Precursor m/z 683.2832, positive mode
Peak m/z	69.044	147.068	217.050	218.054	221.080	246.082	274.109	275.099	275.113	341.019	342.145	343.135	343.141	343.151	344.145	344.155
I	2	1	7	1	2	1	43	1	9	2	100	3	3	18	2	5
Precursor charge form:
[2M+H]+
Suggest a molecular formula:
C18H19N3O4
Formula, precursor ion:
C36H39N6O8+
Which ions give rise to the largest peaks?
342.145 C18H20N3O4+
SMILES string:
c1(OC)ccc2c(CC(=O)NCCCn3ccnc3)cc(=O)oc2c1
Assigned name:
N-[3-(1H-imidazol-1-yl)propyl]-2-(7-methoxy-2-oxo-2H-chromen-4-yl)acetamide
Instrument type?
Bruker timsTOF Pro 2
Which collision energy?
20/40/60 eV combined
CCS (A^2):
242.4
